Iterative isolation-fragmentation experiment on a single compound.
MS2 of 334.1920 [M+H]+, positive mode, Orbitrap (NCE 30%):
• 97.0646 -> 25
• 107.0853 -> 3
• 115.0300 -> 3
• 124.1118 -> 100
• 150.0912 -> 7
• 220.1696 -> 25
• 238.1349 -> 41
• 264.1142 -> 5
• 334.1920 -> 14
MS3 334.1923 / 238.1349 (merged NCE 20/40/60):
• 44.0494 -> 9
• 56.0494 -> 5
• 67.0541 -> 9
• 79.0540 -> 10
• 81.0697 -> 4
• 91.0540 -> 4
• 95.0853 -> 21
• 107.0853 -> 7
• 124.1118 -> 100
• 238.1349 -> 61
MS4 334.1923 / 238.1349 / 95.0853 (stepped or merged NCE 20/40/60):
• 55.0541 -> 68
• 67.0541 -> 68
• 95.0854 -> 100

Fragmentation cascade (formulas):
C18H25FN3O2+, minus C6H8O gives C12H17FN3O+, minus C5H6FN3O gives C7H11+
What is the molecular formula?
C18H24FN3O2
Proposed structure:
CC1(C)CC1C(=O)N1CC2CCCC2(COc2ncc(F)cn2)C1
